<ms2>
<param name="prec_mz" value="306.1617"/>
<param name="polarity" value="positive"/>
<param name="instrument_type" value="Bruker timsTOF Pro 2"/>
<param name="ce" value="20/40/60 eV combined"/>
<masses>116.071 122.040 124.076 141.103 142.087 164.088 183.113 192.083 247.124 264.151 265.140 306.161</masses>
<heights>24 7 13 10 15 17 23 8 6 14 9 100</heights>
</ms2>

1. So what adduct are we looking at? [M+H]+
2. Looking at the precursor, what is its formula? C16H21FN3O2+
3. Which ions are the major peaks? 264.151 C14H19FN3O+; 183.113 C9H15N2O2+; 164.088 C10H11FN+; 141.103 C7H13N2O+; 124.076 C7H10NO+
4. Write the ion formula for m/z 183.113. C9H15N2O2+
5. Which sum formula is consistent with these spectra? C16H20FN3O2
6. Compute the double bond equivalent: 8
7. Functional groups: amide; aniline nitrogen; benzene ring; pyrrolidine; aryl fluoride
8. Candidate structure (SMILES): CC(=O)N1CC(NC(=O)C2CCN(c3ccccc3F)C2)C1
